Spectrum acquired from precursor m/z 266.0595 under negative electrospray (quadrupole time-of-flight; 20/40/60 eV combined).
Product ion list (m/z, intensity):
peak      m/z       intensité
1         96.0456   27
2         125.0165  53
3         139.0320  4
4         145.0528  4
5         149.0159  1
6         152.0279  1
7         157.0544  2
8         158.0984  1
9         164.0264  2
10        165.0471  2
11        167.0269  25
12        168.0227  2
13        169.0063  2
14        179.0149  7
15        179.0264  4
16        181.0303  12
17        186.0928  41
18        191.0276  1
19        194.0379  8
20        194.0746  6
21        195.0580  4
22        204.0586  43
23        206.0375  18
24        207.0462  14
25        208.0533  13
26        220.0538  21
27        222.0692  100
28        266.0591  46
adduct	[M-H]-
formula	C13H14ClNO3
smiles	C=CCN(CC(=O)O)C(=O)c1ccc(Cl)c(C)c1
